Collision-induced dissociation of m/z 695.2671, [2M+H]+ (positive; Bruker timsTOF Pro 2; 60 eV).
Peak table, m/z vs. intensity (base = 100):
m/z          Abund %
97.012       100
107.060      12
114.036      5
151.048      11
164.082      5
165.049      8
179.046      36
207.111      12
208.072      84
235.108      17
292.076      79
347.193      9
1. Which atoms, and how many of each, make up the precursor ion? C34H43N6O6S2+
2. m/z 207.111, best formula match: C11H15N2O2+
3. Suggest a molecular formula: C17H21N3O3S
4. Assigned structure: CC(C)(C)n1cc(C2C(C(=O)O)CC(=O)N2Cc2ccsc2)cn1
